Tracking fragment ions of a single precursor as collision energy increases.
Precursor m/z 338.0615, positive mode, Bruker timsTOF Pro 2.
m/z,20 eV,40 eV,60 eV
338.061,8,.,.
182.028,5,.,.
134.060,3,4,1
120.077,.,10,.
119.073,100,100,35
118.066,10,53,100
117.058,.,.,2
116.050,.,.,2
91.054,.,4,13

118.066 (C8H8N+) becomes the base peak at high energy, while 119.073 (C8H9N+) holds that role at low energy.
1. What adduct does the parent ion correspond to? [M+H]+
2. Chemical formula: C16H16ClNO3S
3. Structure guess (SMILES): CCOc1ccc(Cl)cc1S(=O)(=O)N1CCc2ccccc21
